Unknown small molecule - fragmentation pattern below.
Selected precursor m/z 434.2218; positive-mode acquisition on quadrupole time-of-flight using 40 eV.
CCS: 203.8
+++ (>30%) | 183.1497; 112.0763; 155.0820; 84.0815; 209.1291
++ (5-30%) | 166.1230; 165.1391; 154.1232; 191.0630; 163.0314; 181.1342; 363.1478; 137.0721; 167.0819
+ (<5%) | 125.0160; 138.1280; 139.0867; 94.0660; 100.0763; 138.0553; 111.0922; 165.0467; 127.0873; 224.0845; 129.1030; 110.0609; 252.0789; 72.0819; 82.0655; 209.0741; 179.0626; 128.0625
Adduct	[M+H]+
Formula	C23H32ClN3O3
Smiles	O=C(NCC1CC1)C1CCCN(C(=O)NCC2(c3cccc(Cl)c3)CCOCC2)C1
